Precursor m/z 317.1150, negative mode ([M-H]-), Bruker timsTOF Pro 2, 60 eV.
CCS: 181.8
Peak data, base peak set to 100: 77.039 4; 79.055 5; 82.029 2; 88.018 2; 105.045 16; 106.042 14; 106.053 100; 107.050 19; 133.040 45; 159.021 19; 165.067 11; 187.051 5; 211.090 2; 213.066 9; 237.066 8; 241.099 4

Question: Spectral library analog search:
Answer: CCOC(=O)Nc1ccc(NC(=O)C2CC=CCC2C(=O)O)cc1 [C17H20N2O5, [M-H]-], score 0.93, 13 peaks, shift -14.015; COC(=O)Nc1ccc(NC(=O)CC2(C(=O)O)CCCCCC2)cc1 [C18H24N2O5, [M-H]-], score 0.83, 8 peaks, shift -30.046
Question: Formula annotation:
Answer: C16H18N2O5
Question: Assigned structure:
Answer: COC(=O)Nc1ccc(NC(=O)C2CC=CCC2C(=O)O)cc1
